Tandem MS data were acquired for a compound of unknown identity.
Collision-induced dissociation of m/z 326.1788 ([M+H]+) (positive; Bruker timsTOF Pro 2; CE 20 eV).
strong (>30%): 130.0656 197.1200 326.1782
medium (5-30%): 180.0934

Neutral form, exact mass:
325.1703
Best-fit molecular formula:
C18H20FN5
Enter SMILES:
FC1CC(CNCc2cccc3[nH]ccc23)N(c2cccnn2)C1
